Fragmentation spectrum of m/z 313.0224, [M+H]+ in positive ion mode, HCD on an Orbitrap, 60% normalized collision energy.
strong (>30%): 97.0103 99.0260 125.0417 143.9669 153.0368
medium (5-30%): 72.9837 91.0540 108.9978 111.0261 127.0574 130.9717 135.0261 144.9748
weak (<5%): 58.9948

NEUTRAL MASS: 312.0158
PRECURSOR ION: C13H14ClN2OS2+
FRAGMENTS: 153.0368 C8H9OS+; 143.9669 C5H3ClNS+; 135.0261 C8H7S+; 125.0417 C7H9S+; 111.0261 C6H7S+; 108.9978 C5H3NS+; 99.0260 C5H7S+; 97.0103 C5H5S+
FORMULA: C13H13ClN2OS2
RDBE: 8
SMILES: CCc1c(C(=O)NN=Cc2ccc(Cl)s2)csc1C
